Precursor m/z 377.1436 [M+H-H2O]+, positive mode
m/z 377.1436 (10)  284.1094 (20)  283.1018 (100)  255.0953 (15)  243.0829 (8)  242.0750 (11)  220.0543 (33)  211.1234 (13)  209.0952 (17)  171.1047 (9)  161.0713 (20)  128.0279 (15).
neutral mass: 394.1463
formula: C21H22N4O2S
groups: ketone, thioether, benzene ring
smiles: Nn1c(COc2ccccc2)nnc1SCC(=O)c1ccc2c(c1)CCCC2
instrument: Orbitrap ID-X
collision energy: NCE 30
